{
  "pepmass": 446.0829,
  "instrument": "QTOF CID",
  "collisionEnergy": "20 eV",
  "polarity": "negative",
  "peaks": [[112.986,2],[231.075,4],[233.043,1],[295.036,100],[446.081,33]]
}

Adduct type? [M-H]-
Which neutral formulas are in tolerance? C18H20F3N3O3S2 (+0.8 ppm), C15H13N9O8 (+3.3 ppm), C20H15F2N3O7 (+5.3 ppm); 306 CHNOPSFCl formulas within 10 ppm
Empirical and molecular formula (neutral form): C18H20F3N3O3S2
PRECURSOR_FORMULA: C18H19F3N3O3S2-
Contained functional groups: amide; sulfonamide; benzene ring; thiazole; trifluoromethyl
Translate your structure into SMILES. Cc1nc2c(s1)C(N(C)S(=O)(=O)c1ccc(C(=O)NCC(F)(F)F)cc1)CCC2
